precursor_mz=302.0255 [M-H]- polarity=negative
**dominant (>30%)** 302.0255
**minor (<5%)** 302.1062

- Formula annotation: C15H11Cl2N3
- Deduce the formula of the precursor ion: C15H10Cl2N3-
- RDBE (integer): 11
- Which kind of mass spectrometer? Orbitrap ID-X
- Collision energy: NCE 20
